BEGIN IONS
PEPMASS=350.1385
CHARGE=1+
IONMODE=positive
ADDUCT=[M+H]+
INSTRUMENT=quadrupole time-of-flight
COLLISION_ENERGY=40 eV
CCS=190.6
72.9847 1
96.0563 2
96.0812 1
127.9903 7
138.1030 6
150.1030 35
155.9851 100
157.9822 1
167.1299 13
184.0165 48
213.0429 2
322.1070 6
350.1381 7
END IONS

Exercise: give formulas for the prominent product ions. 184.0165 C8H7ClNO2+, 155.9851 C6H3ClNO2+, 150.1030 C8H12N3+
Suggest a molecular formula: C16H20ClN5O2
Anyone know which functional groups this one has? amide, pyridine, aryl chloride
2D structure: CCOc1ncc(C(=O)NCc2nnc3n2CCCCC3)cc1Cl
Record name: 5-chloro-6-ethoxy-N-({5H,6H,7H,8H,9H-[1,2,4]triazolo[4,3-a]azepin-3-yl}methyl)pyridine-3-carboxamide
